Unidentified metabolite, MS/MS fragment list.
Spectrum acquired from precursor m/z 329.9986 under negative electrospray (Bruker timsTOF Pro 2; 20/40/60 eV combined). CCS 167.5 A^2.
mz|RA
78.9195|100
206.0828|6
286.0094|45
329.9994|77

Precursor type [M-H]-; M(neutral) = 329.9986 + 1.0073 = 331.0059 Da.
The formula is C12H14BrNO5 (+1.0 ppm, RDBE 6).
Fragments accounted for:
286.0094 C11H13BrNO3-, loss of carbon dioxide (CO2)
206.0828 C11H12NO3-, loss of CHBrO2
78.9195 Br-, loss of C12H13NO5; bromide
Pieces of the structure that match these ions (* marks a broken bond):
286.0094 *CN(C(=O)c1coc(Br)c1)C1CCOCC1
206.0828 *CN(C(=O)c1coc(*)c1)C1CCOCC1
Best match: O=C(O)CN(C(=O)c1coc(Br)c1)C1CCOCC1 [C12H14BrNO5]
